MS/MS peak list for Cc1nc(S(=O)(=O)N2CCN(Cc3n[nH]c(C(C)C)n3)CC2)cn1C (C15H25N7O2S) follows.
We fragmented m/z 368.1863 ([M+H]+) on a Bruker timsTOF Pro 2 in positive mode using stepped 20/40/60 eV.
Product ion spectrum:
(97.076, 15);(98.084, 7);(109.077, 15);(124.087, 6);(143.028, 2);(153.114, 3);(159.023, 10);(167.130, 5);
(176.050, 2);(202.065, 4);(245.108, 3);(257.107, 36);(368.188, 100)
